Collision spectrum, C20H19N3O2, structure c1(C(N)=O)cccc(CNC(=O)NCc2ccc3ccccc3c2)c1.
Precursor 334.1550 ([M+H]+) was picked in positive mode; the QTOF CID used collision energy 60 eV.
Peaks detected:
141.070; 999
115.055; 437
89.039; 75
228.098; 36
77.040; 24
Collision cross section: 244.1
